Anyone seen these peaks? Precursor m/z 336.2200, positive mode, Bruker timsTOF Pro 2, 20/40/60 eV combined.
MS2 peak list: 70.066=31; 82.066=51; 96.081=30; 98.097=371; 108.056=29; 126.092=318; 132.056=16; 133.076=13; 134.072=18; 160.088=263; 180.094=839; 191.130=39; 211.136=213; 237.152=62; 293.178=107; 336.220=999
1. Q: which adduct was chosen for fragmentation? [M+H]+
2. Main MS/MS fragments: 293.178 C15H22FN4O+; 211.136 C10H16FN4+; 180.094 C9H11FN3+; 126.092 C7H12NO+; 98.097 C6H12N+
3. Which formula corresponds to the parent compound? C17H26FN5O
4. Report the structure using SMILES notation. CC1NCCCC1C(=O)N(C)CC1CC(F)CN1c1ccncn1
